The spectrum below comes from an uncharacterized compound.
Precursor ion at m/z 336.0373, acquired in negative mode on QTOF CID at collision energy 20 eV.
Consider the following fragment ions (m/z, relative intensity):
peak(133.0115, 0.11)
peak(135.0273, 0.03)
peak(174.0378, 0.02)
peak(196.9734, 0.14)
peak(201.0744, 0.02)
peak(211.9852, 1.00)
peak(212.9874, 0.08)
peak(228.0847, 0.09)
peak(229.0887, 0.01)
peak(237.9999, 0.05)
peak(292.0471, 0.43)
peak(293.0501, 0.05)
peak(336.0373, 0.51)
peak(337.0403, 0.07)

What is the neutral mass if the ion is [M-H]-? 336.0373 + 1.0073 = 337.0446 Da.
Got 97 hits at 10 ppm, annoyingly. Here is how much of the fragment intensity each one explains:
C9H14F3NO7S +0.8 ppm, 87%
C15H15NO4S2 +1.0 ppm, 89%
C12H11ClF3N3O3 +1.4 ppm, 87%
C11H11F3N3O4P +1.9 ppm, 87%
Parsimony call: C15H15NO4S2 (+1.0 ppm, RDBE 9) beats C9H14F3NO7S, which covers the fragments equally but needs more heteroatom kinds.
Working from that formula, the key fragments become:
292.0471 C14H14NO2S2-, loss of carbon dioxide (CO2)
237.9999 C10H8NO2S2-, loss of C5H6O2
211.9852 C8H6NO2S2-, loss of C7H8O2
196.9734 C8H5O2S2-, loss of C7H9NO2
135.0273 C8H7S-, loss of C7H7NO4S
133.0115 C8H5S-, loss of C7H9NO4S
Everything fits CC1C2CN(S(=O)(=O)c3csc4ccccc34)C1(C(=O)O)C2, a C15H15NO4S2 molecule.
